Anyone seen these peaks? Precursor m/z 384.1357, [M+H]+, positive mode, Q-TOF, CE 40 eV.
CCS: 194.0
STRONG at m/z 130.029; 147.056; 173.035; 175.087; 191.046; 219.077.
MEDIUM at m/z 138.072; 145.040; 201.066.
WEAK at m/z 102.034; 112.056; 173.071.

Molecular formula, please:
C20H18FN3O4
Identify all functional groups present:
ester, amide, benzene ring, aryl fluoride
Write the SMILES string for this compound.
CCn1nc(C(=O)OC(C)C(=O)Nc2ccccc2F)c2ccccc2c1=O
